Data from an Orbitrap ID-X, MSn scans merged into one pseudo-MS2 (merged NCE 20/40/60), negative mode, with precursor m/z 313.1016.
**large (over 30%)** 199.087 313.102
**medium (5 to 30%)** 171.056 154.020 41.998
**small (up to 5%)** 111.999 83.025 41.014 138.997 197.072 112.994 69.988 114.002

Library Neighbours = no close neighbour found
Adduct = [M-H]-
Formula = C17H18N2O2S
Diagnostic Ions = 41.998 = cyanate
Smiles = C1CCc2cc(C(=O)Nc3nc(C)c(C(C)=O)s3)ccc2C1
Name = N-(5-acetyl-4-methyl-1,3-thiazol-2-yl)-5,6,7,8-tetrahydronaphthalene-2-carboxamide
